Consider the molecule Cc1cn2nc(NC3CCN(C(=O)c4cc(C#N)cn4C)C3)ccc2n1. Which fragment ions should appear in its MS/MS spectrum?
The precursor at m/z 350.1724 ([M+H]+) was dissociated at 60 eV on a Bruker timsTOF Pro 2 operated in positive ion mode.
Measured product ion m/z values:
large [> 30 %]: [105.0455 [C6H5N2+], 133.0406 [C7H5N2O+], 149.0833 [C7H9N4+]]
medium [5–30 %]: [78.0346 [C5H4N+], 122.0718 [C6H8N3+], 132.0562 [C7H6N3+], 134.0726 [C7H8N3+], 175.0992 [C9H11N4+]]
